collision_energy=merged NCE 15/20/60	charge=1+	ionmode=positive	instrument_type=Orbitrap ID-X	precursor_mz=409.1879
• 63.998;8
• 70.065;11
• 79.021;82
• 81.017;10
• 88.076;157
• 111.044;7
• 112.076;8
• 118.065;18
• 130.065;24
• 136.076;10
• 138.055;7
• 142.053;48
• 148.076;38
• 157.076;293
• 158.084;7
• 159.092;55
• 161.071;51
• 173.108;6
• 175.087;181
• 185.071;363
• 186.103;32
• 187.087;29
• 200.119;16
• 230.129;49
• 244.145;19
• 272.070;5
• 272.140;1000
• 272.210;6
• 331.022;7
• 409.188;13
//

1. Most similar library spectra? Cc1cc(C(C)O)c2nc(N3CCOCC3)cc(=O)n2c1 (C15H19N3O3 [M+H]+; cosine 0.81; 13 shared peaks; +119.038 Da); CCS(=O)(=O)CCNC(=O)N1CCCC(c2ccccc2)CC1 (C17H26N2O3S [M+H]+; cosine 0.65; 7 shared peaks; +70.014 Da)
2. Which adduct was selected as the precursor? [M+H]+
3. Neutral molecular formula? C22H24N4O4
4. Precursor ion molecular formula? C22H25N4O4+
5. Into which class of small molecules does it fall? Organoheterocyclic compounds > Pyridopyrimidines
6. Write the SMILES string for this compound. c1(N2CCOCC2)cc(=O)n2cc(C)cc(C(C)Nc3ccccc3C(=O)O)c2n1
